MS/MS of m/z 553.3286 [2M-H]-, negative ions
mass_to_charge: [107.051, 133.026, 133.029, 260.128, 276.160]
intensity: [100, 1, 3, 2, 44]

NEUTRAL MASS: 277.1678
FORMULA: C16H23NO3
FRAGMENTS: 276.160 C16H22NO3-; 133.029 C8H5O2-; 107.051 C7H7O-
NAME: N-(2-cyclopentyl-2-hydroxypropyl)-2-(3-hydroxyphenyl)acetamide
SMILES: CC(O)(CNC(=O)Cc1cccc(O)c1)C1CCCC1
INSTRUMENT: Bruker timsTOF Pro 2
COLLISION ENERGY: 60 eV
CCS: 232.3
